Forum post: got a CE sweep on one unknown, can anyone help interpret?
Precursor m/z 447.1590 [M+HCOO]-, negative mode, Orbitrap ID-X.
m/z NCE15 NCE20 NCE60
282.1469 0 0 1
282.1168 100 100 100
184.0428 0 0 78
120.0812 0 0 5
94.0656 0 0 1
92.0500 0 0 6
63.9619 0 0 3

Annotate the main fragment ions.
282.1168 C14H20NO3S-
Formula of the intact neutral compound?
C21H26N2O4S
Elucidated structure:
c1ccccc1NC(=O)OC1CCCC(NS(=O)(=O)c2cc(C)ccc2C)C1
